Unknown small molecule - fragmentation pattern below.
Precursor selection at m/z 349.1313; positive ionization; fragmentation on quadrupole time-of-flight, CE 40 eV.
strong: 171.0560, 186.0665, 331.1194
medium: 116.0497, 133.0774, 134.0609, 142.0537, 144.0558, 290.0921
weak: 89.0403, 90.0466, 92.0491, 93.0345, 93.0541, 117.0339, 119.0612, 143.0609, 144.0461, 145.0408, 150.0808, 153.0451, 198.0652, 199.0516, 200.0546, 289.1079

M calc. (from [M+H]+): 349.1313 - 1.0073 = 348.1240 Da
Candidates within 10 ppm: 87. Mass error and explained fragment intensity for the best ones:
C17H21N2O4P +0.4 ppm, 94%
C16H17FN4O4 +1.8 ppm, 98%
C12H16N10OS +3.2 ppm, 98%
C10H18FN8O3P +4.8 ppm, 99%
C19H16N4O3 +5.1 ppm, 99%
Coverage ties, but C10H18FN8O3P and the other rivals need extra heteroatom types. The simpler C19H16N4O3 is right (+5.1 ppm; RDBE 14).
Consistent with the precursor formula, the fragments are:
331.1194 C19H15N4O2+, loss of water (H2O)
290.0921 C17H12N3O2+, loss of C2H5NO
186.0665 C10H8N3O+, loss of C9H9NO2
171.0560 C10H7N2O+, loss of C9H10N2O2
145.0408 C8H5N2O+, loss of C11H12N2O2
142.0537 C9H6N2+, loss of C10H11N2O3
134.0609 C8H8NO+, loss of C11H9N3O2
133.0774 C8H9N2+, loss of C11H8N2O3
116.0497 C8H6N+, loss of C11H11N3O3
Interpreted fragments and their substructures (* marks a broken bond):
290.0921 *c1ccc(NC(=O)c2nn(-c3ccccc3)ccc2=O)cc1
171.0560 *c1nn(-c2ccccc2)ccc1=O
134.0609 *c1ccc(NC(C)=O)cc1
The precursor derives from N-(4-acetamidophenyl)-4-oxo-1-phenyl-1,4-dihydropyridazine-3-carboxamide (C19H16N4O3), SMILES N(C(C)=O)c1ccc(NC(=O)c2nn(-c3ccccc3)ccc2=O)cc1.
